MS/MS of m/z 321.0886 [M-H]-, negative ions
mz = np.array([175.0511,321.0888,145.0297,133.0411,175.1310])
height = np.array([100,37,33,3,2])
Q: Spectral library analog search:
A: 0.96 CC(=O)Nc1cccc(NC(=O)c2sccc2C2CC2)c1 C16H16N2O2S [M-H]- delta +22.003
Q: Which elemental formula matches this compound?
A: C18H14N2O4
Q: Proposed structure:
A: CC(=O)Nc1ccc(NC(=O)c2cc(=O)c3ccccc3o2)cc1
Q: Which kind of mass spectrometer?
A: Bruker timsTOF Pro 2
Q: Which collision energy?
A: 20 eV
Q: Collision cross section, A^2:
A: 182.2
